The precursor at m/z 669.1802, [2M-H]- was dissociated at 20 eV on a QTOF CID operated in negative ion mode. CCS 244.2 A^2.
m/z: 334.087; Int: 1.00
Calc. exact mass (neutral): 335.0940. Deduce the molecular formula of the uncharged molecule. C15H17N3O4S.
